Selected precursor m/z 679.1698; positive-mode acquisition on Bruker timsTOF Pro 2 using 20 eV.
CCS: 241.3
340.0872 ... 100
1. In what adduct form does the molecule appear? [2M+H]+
2. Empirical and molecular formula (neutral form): C15H18ClN3O2S
